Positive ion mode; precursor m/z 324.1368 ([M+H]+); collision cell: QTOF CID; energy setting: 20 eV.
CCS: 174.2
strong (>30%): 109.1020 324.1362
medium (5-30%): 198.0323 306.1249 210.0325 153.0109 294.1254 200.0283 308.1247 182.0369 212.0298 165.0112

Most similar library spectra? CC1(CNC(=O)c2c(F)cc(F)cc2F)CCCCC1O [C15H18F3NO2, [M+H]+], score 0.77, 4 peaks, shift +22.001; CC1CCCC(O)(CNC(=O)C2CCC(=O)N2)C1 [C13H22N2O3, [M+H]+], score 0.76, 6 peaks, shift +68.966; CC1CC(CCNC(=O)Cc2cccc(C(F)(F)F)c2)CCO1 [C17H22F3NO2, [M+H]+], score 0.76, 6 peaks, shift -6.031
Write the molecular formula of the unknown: C17H22ClNO3
Hydrogen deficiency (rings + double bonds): 7
Annotated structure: CC1CC(CCNC(=O)C2COc3ccc(Cl)cc32)CCO1
